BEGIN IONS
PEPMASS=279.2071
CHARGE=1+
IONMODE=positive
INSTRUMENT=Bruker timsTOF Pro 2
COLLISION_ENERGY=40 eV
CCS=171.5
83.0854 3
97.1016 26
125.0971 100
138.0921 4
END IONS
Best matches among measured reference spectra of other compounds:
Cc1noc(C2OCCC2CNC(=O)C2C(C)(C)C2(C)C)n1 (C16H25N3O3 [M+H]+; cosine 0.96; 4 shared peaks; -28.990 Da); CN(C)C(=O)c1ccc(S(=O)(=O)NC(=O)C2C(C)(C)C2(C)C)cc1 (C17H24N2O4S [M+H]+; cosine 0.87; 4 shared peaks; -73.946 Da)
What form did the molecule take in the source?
[M+H]+
Neutral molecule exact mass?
278.1994
What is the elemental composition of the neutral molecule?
C16H26N2O2
The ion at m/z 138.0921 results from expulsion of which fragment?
C8H15NO
Structure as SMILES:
C1(C)(C)C(C(=O)NC2CCC(=O)NC23CCC3)C1(C)C
